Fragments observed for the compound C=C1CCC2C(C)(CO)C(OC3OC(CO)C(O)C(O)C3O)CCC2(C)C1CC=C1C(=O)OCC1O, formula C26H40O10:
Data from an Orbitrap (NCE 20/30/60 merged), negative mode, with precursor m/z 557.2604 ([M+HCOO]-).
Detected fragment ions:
44.998 19 CHO2-
59.013 18 C2H3O2-
71.013 23 C3H3O2-
101.024 22 C4H5O3-
161.045 36 C6H9O5-
331.189 100 C20H27O4-
493.242 48 C26H37O9-
557.258 37
